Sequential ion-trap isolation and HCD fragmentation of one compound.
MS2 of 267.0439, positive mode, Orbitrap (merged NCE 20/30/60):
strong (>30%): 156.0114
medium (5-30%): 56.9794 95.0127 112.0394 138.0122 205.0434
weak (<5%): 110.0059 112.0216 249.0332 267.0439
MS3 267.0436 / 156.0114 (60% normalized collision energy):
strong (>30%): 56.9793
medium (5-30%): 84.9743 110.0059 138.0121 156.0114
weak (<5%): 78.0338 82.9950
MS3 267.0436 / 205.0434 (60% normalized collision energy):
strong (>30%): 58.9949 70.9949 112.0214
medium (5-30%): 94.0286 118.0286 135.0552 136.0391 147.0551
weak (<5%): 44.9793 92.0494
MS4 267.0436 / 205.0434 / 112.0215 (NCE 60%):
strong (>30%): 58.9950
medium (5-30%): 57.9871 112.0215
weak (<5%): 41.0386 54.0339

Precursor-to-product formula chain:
C11H11N2O4S+, minus C5H5NO2 gives C6H6NO2S+
C11H11N2O4S+, minus CH2O3 gives C10H9N2OS+, minus C5H3NO gives C5H6NS+
Name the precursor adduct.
[M+H]+
What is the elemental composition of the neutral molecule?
C11H10N2O4S
Can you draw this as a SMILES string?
O=C(O)c1csc(CCNC(=O)c2ccco2)n1
